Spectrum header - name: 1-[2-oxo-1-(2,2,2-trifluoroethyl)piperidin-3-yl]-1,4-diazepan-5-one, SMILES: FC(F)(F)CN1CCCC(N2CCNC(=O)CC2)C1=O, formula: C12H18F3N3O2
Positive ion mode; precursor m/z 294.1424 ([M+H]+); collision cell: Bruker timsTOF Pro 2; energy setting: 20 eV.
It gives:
294.1428, 100 "C12H19F3N3O2+"
98.0604, 93 "C5H8NO+"
252.1325, 68 "C10H17F3N3O+"
276.1321, 27 "C12H17F3N3O+"
277.1162, 11 "C12H16F3N2O2+"
152.0688, 9 "C6H9F3N+"
209.0897, 5 "C8H12F3N2O+"
223.1061, 4 "C9H14F3N2O+"
197.0897, 4 "C7H12F3N2O+"
221.0904, 4 "C9H12F3N2O+"
